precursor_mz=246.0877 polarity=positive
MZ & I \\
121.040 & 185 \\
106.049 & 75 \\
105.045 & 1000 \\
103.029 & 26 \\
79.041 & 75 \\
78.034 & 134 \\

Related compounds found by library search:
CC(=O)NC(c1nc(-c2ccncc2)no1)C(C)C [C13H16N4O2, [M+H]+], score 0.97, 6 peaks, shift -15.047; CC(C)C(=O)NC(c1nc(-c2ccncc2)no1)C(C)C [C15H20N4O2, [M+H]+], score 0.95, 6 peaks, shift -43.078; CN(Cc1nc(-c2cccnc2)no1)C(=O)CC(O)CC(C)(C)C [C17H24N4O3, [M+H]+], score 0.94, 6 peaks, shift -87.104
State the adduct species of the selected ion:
[M+H]+
Formulas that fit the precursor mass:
C12H11N3O3 (+1.6 ppm), C7H14F3N3OS (-2.2 ppm), C9H12FN3O4 (-3.1 ppm), C7H17FNO5P (-9.8 ppm); 19 CHNOPSFCl formulas within 10 ppm
Which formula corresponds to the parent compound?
C12H11N3O3
Ion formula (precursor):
C12H12N3O3+
Main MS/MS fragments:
121.040 C6H5N2O+, 79.041 C5H5N+, 78.034 C5H4N+
Structural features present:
ester; pyridine
Structure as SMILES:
O=C(OCc1nc(-c2cccnc2)no1)C1CC1
Instrument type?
Bruker timsTOF Pro 2
Collision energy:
60 eV
Collision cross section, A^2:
161.3
